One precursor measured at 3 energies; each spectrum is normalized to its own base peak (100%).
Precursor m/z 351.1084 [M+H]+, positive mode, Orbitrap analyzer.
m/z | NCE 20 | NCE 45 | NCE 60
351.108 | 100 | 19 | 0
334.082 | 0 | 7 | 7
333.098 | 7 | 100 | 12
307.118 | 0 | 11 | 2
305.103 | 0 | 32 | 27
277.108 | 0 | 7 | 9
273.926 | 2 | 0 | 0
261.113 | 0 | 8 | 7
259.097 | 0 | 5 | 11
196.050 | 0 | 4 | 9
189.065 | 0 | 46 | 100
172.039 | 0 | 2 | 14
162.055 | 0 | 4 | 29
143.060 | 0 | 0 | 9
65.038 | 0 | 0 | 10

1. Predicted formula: C18H14N4O4
2. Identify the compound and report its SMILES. O=C(O)c1ccc(Nc2nccc(Nc3cccc(C(=O)O)c3)n2)cc1
